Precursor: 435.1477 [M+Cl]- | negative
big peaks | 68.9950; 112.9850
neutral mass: 400.1787
formula: C25H24N2O3
instrument: Orbitrap ID-X
collision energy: merged NCE 15/20/60
